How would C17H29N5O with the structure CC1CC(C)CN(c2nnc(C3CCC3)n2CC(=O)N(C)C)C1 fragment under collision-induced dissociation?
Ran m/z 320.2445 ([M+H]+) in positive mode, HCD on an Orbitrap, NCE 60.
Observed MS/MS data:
tall (above 30% of base peak): 58.0652; 86.0601 | medium (5-30%): 44.0496; 166.1341; 292.2137; 43.0180; 219.1609; 55.0543
